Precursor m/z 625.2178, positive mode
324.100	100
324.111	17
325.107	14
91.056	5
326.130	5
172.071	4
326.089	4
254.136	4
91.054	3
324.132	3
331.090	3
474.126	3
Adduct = [2M+Na]+
Formula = C17H19NO2S
Fragments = 91.054 C7H7+
Groups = amide; methoxy; thioether; benzene ring
Smiles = COc1ccccc1CNC(=O)CSc1ccc(C)cc1
Instrument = Bruker timsTOF Pro 2
Collision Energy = 60 eV
Ccs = 242.4
